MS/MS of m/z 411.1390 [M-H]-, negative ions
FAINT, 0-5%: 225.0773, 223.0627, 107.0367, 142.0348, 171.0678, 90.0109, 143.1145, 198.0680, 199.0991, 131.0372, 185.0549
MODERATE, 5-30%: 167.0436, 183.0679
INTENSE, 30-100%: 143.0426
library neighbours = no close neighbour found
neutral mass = 412.1459
formula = C20H18F2N6O2
precursor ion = C20H17F2N6O2-
smiles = CC(=O)Nc1cc(F)c(F)cc1NC(=O)CCc1c(C)nc2c(C#N)cnn2c1C
instrument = Bruker timsTOF Pro 2
collision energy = 60 eV
ccs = 195.5
